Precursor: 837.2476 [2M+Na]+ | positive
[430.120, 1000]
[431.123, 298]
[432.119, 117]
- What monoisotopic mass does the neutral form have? 407.1304
- Predicted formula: C22H21N3O3S
- Give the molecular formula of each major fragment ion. 430.120 C22H21N3NaO3S+
- MS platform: Bruker timsTOF Pro 2
- Energy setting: 20 eV
- CCS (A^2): 277.6
